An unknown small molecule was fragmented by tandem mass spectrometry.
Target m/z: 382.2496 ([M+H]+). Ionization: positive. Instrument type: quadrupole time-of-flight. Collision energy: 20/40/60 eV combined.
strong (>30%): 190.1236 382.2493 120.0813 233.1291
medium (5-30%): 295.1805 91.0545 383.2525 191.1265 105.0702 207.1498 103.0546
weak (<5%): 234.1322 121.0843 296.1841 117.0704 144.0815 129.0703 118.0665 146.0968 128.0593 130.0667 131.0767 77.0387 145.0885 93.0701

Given [M+H]+, one obtains M = 382.2496 - 1.0073 = 381.2423 Da.
Neutral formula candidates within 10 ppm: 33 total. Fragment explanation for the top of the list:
C20H32FN3O3 -1.2 ppm, 84%
C23H31N3O2 +1.8 ppm, 83%
C16H28FN9O +5.9 ppm, 85%
C20H35N3O2S -7.0 ppm, 80%
Tied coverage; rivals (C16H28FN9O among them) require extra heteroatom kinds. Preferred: C23H31N3O2, +1.8 ppm, RDBE 10.
Observed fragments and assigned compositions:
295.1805 C19H23N2O+, loss of morpholine (C4H9NO)
233.1291 C13H17N2O2+, loss of C10H15N
207.1498 C12H19N2O+, loss of C11H13NO
190.1236 C12H16NO+, loss of C11H16N2O
120.0813 C8H10N+, loss of C15H22N2O2
117.0704 C9H9+, loss of C14H23N3O2
105.0702 C8H9+, loss of C15H23N3O2
103.0546 C8H7+, loss of C15H25N3O2
91.0545 C7H7+, loss of C16H25N3O2; benzyl/tropylium
Structural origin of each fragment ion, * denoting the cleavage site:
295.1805 *CC(NC(=O)NC(C)CCc1ccccc1)c1ccccc1
233.1291 *C(=O)NC(CN1CCOCC1)c1ccccc1
207.1498 *NC(CN1CCOCC1)c1ccccc1
190.1236 *C(CN1CCOCC1)c1ccccc1
Verdict: 1-[2-(morpholin-4-yl)-1-phenylethyl]-3-(4-phenylbutan-2-yl)urea, formula C23H31N3O2, SMILES CC(CCc1ccccc1)NC(=O)NC(CN1CCOCC1)c1ccccc1.
